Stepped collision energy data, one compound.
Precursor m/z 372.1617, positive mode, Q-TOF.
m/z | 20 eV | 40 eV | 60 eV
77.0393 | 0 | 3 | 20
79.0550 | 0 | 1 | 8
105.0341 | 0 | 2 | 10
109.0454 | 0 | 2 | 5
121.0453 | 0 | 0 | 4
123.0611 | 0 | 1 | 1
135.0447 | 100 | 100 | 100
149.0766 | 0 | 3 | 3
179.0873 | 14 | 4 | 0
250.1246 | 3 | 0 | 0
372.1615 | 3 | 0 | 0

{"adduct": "[M+H]+", "fragments": "179.0873 C11H12FO+", "formula": "C21H22FNO4", "smiles": "CN(Cc1ccc2c(c1)OCO2)C(=O)C1(c2ccc(F)cc2)CCOCC1"}
